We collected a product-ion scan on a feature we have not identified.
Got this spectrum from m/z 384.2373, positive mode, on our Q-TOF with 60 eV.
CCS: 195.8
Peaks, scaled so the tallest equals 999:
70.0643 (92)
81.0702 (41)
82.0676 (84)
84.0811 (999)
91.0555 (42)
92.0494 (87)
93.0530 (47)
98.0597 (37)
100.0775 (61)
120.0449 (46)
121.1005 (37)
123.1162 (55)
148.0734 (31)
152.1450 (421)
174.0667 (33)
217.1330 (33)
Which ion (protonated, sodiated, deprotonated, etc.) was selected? [M+Na]+
What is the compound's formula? C19H31N5O2
Name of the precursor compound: 5-{[(2S)-2-(2-cyclopentylpyrrolidine-1-carbonyl)pyrrolidin-1-yl]methyl}-N,N-dimethyl-1,2,4-oxadiazol-3-amine
Predicted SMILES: CN(C)c1noc(CN2CCCC2C(=O)N2CCCC2C2CCCC2)n1
